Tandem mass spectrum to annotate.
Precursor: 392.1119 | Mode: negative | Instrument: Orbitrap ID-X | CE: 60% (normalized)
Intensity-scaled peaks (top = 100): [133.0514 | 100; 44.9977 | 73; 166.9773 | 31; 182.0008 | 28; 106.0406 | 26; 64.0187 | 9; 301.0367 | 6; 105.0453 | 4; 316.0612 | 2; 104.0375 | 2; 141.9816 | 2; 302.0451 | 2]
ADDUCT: [M+HCOO]-
NEUTRAL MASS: 347.1149
FORMULA: C16H18ClN5O2
RDBE: 10
GROUPS: methoxy, aniline nitrogen, benzene ring, aryl chloride
SMILES: CCOc1c(Cl)cc(CNc2ccc3nc(C)nn3n2)cc1OC
